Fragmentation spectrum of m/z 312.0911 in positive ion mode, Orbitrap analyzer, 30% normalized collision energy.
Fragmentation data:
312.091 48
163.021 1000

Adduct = [M+H]+
Formula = C15H13N5OS
Fragments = 163.021 C9H7OS+
Smiles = Cc1cc(NCc2cc(-c3ccco3)cs2)n2ncnc2n1
Name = N-{[4-(furan-2-yl)thiophen-2-yl]methyl}-5-methyl-[1,2,4]triazolo[1,5-a]pyrimidin-7-amine
